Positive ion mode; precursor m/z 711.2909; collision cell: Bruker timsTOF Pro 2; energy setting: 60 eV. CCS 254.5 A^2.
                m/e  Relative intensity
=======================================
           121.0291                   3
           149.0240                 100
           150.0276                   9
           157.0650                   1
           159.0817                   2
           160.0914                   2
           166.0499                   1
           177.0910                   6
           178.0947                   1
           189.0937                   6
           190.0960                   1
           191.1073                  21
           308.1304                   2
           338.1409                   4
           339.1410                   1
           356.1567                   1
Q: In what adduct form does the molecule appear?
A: [2M+H]+
Q: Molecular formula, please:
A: C20H21NO5
Q: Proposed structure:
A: COc1cc(CC2CN(C(=O)c3cccc(C(=O)O)c3)C2)cc(OC)c1
